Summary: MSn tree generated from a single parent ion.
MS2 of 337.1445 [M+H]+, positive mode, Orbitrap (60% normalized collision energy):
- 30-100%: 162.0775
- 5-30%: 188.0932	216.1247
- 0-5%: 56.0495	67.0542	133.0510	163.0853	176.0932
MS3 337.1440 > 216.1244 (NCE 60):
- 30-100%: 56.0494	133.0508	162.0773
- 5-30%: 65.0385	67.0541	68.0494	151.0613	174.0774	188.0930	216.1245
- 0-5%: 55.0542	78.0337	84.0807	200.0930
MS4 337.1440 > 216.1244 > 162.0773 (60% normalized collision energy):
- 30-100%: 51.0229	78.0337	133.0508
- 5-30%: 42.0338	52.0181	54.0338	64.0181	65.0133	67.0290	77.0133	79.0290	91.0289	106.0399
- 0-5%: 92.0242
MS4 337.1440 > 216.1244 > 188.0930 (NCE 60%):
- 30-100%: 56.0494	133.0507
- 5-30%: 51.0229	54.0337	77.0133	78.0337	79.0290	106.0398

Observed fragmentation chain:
C14H21N6O2S+ -(C3H7NO2S)-> C11H14N5+ -(C4H6)-> C7H8N5+
C14H21N6O2S+ -(C3H7NO2S)-> C11H14N5+ -(C2H4)-> C9H10N5+
formula: C14H20N6O2S
smiles: Cn1ncc2c(N3CCC(NS(=O)(=O)C4CC4)CC3)ncnc21
